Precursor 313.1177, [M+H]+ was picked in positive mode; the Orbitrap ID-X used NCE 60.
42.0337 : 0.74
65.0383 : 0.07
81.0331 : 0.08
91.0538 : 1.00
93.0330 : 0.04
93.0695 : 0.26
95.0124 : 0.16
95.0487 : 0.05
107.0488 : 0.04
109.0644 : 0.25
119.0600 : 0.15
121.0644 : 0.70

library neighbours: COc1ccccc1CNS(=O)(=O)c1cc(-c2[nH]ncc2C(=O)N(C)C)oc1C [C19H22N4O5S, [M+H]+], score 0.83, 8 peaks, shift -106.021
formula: C17H16N2O4
smiles: Cc1ccccc1OCC(=O)NCc1cc(-c2ccco2)on1
